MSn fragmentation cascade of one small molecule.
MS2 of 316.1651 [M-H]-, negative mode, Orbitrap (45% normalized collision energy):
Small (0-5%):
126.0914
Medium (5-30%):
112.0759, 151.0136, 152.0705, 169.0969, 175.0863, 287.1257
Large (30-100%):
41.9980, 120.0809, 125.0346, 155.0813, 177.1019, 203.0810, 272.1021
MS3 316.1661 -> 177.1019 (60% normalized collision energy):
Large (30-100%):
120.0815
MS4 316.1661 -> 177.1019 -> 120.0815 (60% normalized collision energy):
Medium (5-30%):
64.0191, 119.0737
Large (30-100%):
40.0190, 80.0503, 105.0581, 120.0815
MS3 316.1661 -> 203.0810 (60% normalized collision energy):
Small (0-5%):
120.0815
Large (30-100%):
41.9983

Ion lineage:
C17H22N3O3- -(C6H11NO)-> C11H11N2O2-
Neutral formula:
C17H23N3O3
SMILES:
C1(=O)NC(CC)(CC)C(=O)N1CC(=O)Nc1cc(C)cc(C)c1
